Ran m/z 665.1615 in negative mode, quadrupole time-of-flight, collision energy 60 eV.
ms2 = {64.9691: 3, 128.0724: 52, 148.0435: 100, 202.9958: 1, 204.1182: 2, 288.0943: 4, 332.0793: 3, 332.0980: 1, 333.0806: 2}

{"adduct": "[2M-H]-", "formula": "C14H17F2NO4S", "fragments": "148.0435 C5H10NO2S-; 128.0724 C6H10NO2-; 64.9691 HO2S-", "smiles": "O=C(O)C1CCCN(S(=O)(=O)CCc2c(F)cccc2F)C1"}
